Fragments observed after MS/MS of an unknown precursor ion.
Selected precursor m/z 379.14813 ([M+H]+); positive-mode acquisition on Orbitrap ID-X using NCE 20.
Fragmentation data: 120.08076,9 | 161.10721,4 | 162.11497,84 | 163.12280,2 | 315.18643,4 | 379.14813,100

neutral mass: 378.1413
formula: C19H23FN2O3S
rdbe: 9
groups: aniline nitrogen, sulfonamide, benzene ring, piperazine, aryl fluoride
smiles: O=S(=O)(CCCOc1ccc(F)cc1)N1CCN(c2ccccc2)CC1
